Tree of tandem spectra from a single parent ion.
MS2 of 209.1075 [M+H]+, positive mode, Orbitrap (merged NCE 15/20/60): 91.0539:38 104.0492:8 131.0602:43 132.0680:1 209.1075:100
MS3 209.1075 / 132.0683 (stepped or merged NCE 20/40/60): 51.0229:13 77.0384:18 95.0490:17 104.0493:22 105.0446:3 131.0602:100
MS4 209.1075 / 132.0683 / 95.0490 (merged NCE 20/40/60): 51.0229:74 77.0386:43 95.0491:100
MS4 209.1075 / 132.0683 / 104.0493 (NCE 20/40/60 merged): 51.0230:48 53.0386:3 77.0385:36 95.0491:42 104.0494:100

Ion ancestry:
C14H13N2+, minus C6H5 gives C8H8N2+, minus CH2N gives C7H6N+
Q: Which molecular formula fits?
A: C14H12N2
Q: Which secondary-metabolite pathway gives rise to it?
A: Alkaloids; Anthranilic acid alkaloids; Phenazine alkaloids
Q: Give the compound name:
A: Bendazol
Q: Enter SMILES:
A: c1ccc(Cc2nc3ccccc3[nH]2)cc1
